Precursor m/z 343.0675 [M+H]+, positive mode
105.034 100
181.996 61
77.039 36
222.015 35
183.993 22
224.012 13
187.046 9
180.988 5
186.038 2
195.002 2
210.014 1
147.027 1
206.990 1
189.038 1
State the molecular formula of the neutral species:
C18H15ClN2OS
Can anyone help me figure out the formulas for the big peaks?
222.015 C11H9ClNS+; 187.046 C11H9NS+; 105.034 C7H5O+; 77.039 C6H5+
Which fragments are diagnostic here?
105.034 = benzoyl; 77.039 = phenyl
Molecular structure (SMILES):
Cc1sc(CNC(=O)c2ccccc2)nc1-c1ccc(Cl)cc1
MS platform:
Bruker timsTOF Pro 2
Which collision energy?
40 eV
CCS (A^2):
182.9
